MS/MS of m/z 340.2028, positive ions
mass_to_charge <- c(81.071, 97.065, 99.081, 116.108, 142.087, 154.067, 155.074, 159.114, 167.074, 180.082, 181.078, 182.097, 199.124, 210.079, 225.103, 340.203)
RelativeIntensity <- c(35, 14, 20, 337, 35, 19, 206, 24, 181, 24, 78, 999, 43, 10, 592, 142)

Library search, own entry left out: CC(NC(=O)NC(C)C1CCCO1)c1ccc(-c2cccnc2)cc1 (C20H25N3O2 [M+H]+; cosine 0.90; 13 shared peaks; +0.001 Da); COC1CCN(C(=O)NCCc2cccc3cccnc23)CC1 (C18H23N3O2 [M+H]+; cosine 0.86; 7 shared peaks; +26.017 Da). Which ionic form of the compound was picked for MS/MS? [M+H]+. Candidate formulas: C20H25N3O2 (+2.5 ppm), C12H29N5O4S (+4.4 ppm), C17H26F5N (-8.9 ppm), C10H29N9S2 (-9.5 ppm); 29 CHNOPSFCl formulas within 10 ppm. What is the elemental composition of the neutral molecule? C20H25N3O2. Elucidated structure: CC(NC(=O)NCCC1CCCO1)c1ccc(-c2cccnc2)cc1. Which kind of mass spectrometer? Bruker timsTOF Pro 2. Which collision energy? stepped 20/40/60 eV. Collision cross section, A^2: 198.5.
